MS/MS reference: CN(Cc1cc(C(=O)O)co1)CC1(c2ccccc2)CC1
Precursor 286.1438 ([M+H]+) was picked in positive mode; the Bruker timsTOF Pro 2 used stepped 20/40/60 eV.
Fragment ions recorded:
77.0394 110
79.0188 35
91.0550 595
103.0548 590
107.0134 102
115.0549 75
116.0626 118
125.0239 277
128.0627 27
129.0703 81
131.0861 999
156.0660 55
286.1442 89
CCS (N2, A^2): 167.3
